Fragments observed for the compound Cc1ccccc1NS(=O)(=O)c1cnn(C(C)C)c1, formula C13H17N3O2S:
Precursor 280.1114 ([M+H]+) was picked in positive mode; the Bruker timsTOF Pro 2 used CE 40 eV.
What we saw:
238.065 3
133.007 6
107.073 84
106.066 100
79.055 5
77.039 6
69.046 2
68.037 7
